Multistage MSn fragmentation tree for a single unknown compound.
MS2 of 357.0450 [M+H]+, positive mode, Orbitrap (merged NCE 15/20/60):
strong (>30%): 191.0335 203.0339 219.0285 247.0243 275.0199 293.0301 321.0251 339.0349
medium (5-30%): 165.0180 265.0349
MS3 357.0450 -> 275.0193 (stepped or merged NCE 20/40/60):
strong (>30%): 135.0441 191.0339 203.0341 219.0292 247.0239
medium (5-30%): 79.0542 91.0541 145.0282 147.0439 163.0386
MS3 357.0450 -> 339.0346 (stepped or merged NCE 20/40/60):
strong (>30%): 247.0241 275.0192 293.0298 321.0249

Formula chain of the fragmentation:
C14H13O11+ -(CH6O4)-> C13H7O7+
C14H13O11+ -(H2O)-> C14H11O10+
Formula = C14H12O11
Class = Benzene and substituted derivatives
Smiles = O=C(O)CC(C(=O)O)C1c2c(cc(O)c(O)c2O)C(=O)OC1C(=O)O
Name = (2R)-2-[(3S)-3-carboxy-5,6,7-trihydroxy-1-oxo-3,4-dihydro-1H-2-benzopyran-4-yl]butanedioic acid
